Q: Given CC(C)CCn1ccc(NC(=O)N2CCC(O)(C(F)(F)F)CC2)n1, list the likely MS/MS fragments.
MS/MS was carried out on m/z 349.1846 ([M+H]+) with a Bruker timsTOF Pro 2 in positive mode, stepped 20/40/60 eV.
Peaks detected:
mz:
349.1866 180.1140 170.0797 152.0691 132.0627 110.0356 103.0357
rel_int:
999 315 380 215 133 126 31
CCS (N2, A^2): 185.1
